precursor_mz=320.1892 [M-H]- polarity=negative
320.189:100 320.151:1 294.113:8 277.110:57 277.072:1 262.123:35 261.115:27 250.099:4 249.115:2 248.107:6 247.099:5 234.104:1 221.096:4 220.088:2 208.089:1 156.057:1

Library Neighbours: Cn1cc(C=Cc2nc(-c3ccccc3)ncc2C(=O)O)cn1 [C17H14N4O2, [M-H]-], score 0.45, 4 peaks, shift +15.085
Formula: C19H23N5
Fragments: 262.123 C16H14N4-, 261.115 C16H13N4-, 248.107 C15H12N4-, 247.099 C15H11N4-, 221.096 C14H11N3-
Rdbe: 11
Groups: tertiary amine; nitrile; benzene ring; pyridine; imidazole
Smiles: CC(C)c1cc(NCCN(C)C)n2c(nc3ccccc32)c1C#N
Instrument: Orbitrap ID-X
Collision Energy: 45% (normalized)
